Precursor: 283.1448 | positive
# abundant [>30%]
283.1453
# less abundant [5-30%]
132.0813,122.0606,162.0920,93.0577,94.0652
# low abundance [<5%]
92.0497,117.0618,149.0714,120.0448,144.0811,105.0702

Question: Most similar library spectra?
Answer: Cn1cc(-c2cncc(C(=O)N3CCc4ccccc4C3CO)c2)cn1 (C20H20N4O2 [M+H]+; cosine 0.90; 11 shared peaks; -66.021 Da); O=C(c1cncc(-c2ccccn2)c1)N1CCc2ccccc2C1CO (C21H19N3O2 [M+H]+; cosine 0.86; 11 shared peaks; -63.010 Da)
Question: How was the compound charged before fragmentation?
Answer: [M+H]+
Question: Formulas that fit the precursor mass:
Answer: C12H21F3N2S (-0.8 ppm), C17H18N2O2 (+2.5 ppm), C11H20F2N2O4 (-5.6 ppm), C9H23ClN6S (-6.5 ppm), C10H15FN8O (+7.9 ppm); 22 CHNOPSFCl formulas within 10 ppm
Question: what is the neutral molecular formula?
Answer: C17H18N2O2
Question: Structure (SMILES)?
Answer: Cc1cncc(C(=O)N2CCc3ccccc3C2CO)c1
Question: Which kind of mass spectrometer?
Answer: Bruker timsTOF Pro 2
Question: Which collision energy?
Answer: 20/40/60 eV combined
Question: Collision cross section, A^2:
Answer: 171.0
